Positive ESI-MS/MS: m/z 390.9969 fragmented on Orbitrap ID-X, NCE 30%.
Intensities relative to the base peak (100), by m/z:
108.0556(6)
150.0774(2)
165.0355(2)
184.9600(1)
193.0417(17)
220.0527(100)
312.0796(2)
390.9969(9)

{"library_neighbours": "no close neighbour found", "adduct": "[M+H]+", "formula": "C14H11BrN6OS", "smiles": "Cc1cc(-c2nnc3sc(COc4ccc(Br)cc4)nn23)n[nH]1"}
